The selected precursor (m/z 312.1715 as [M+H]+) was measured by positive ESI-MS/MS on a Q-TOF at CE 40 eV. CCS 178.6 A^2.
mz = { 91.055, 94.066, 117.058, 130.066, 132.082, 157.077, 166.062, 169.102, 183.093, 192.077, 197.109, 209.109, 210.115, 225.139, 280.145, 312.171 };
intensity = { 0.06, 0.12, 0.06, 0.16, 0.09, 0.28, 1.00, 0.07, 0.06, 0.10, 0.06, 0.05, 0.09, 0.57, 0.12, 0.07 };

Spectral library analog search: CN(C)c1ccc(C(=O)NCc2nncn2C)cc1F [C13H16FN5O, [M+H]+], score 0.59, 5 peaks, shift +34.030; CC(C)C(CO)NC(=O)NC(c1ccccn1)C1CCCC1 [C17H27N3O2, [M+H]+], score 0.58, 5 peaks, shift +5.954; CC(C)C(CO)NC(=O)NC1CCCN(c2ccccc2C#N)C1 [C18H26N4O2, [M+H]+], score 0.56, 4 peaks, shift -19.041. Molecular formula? C18H21N3O2. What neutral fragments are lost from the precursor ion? CH4O (methanol) to 280.145. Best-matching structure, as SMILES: COC(=O)c1cnc(N2CCC(C)(c3ccccc3)CC2)cn1.
